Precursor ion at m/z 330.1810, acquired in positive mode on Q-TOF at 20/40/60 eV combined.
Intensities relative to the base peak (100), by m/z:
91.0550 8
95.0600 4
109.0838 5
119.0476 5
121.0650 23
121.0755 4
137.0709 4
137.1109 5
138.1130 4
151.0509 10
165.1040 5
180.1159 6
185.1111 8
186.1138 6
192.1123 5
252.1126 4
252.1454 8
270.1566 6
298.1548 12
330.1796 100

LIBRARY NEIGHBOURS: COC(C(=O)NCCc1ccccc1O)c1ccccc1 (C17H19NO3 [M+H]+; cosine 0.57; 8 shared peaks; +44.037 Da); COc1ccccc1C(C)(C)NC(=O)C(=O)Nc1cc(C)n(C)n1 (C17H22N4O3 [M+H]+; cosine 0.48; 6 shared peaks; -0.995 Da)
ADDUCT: [M+H]+
FORMULA: C18H23N3O3
SMILES: CCn1ccnc1C1OCCC1NC(=O)C(OC)c1ccccc1
